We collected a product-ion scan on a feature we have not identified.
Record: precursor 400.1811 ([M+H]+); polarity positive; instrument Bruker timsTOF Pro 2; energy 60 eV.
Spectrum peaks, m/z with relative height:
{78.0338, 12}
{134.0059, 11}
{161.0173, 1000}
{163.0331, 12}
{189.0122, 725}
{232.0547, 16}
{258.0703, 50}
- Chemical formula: C20H25N5O2S
- Which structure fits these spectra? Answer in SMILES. CC(C(=O)N1CCCC1)N1CCN(C(=O)c2cnc(-c3ccccn3)s2)CC1
